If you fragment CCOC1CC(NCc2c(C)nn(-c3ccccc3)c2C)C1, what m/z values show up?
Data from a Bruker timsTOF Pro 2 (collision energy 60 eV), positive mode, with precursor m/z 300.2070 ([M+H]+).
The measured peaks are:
185.1081(21) C12H13N2+
170.0838(46) C11H10N2+
169.0757(80) C11H9N2+
167.0738(61) C12H9N+
166.0662(30) C12H8N+
158.0965(35)
157.0901(34)
143.0733(100)
142.0639(15) C10H8N+
141.0697(13)
130.0671(22)
128.0630(16)
128.0490(12)
127.0561(14)
118.0651(96)
117.0715(12)
117.0573(47)
115.0551(65)
103.0540(21)
77.0387(50) C6H5+
Collision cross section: 250.7
